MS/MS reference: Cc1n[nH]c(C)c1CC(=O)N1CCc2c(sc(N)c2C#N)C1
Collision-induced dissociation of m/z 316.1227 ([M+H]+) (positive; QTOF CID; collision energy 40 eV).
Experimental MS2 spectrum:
69.057 [22] C4H7N+, 109.077 [1000] C6H9N2+
137.072 [167] C7H9N2O+, 151.033 [71] C7H7N2S+
163.033 [26] C8H7N2S+, 166.098 [328] C8H12N3O+
180.060 [88] C8H10N3S+
Ion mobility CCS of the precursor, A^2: 184.8
